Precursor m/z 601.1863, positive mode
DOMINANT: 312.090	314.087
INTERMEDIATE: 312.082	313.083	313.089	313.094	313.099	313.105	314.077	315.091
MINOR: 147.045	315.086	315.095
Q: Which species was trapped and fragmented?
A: [2M+Na]+
Q: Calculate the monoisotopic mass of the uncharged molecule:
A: 289.0982
Q: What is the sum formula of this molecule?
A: C15H16ClN3O
Q: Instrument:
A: Bruker timsTOF Pro 2
Q: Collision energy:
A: 40 eV
Q: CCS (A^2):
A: 240.7
